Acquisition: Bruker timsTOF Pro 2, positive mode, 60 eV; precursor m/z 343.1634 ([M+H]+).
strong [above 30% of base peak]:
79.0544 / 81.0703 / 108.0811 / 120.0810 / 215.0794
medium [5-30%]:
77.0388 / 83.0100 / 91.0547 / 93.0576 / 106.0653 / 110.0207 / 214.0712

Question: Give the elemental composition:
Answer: C17H21F3N2O2
Question: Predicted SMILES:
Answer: O=C(Nc1cccc2c1CN(CC(F)(F)F)C2)C1CCC(O)CC1
Question: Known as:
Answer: 4-hydroxy-N-[2-(2,2,2-trifluoroethyl)-2,3-dihydro-1H-isoindol-4-yl]cyclohexane-1-carboxamide
